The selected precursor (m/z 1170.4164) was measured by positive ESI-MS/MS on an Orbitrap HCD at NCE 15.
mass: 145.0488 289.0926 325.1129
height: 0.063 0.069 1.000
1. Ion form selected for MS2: [M+NH4]+
2. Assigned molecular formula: C42H72O36
3. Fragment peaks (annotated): 325.1129 C12H21O10+, 289.0926 C12H17O8+
4. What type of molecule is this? Organic oxygen compounds / Organooxygen compounds
5. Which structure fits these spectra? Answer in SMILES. OCC1OC(OC2(COC3(COC4(COC5(COC6(COC7(CO)OC(CO)C(O)C7O)OC(CO)C(O)C6O)OC(CO)C(O)C5O)OC(CO)C(O)C4O)OC(CO)C(O)C3O)OC(CO)C(O)C2O)C(O)C(O)C1O
6. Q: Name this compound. 1-Kestoheptaose
